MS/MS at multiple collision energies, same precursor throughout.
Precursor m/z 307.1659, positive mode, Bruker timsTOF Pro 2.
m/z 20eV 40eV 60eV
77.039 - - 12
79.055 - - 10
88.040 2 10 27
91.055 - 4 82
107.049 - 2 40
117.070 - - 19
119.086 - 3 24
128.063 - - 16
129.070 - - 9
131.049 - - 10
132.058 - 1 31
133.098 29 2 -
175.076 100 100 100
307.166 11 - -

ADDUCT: [M+H]+
FRAGMENTS: 175.076 C11H11O2+; 133.098 C5H13N2O2+; 132.058 C9H8O+; 131.049 C9H7O+; 128.063 C10H8+; 119.086 C9H11+; 117.070 C9H9+; 107.049 C7H7O+
FORMULA: C16H22N2O4
SMILES: CCOC(=O)NCCNC(=O)c1cc2c(cc1O)CCCC2
NAME: ethyl N-{2-[(3-hydroxy-5,6,7,8-tetrahydronaphthalen-2-yl)formamido]ethyl}carbamate
